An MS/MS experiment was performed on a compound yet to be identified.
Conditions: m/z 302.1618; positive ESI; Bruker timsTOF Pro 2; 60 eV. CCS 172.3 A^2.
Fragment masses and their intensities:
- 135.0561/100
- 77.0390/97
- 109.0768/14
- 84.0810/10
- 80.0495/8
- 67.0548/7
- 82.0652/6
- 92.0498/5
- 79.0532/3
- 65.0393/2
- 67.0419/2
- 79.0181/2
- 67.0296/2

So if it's [M+H]+, the molecule itself is 302.1618 - 1.0073 = 301.1545 Da.
Formula: C15H19N5O2, +2.2 ppm, RDBE 9 (one of 22 candidates at 10 ppm).
Assign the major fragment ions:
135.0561 C7H7N2O+, loss of C8H13N3O
109.0768 C6H9N2+, loss of C9H11N3O2
92.0498 C6H6N+, loss of C9H14N4O2
84.0810 C5H10N+, loss of C10H10N4O2
82.0652 C5H8N+, loss of C10H12N4O2
80.0495 C5H6N+, loss of C10H14N4O2
67.0548 C5H7+, loss of C10H13N5O2
Fragments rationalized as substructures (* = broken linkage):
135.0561 *C(=O)c1cc(C2CC2)[nH]n1
109.0768 *c1cc(C2CC2)[nH]n1
84.0810 *NC1(*)CCCC1
82.0652 *NC1(*)CCCC1
Record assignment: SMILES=C(=O)(NC1(c2noc(C)n2)CCCC1)c1cc(C2CC2)[nH]n1; formula=C15H19N5O2
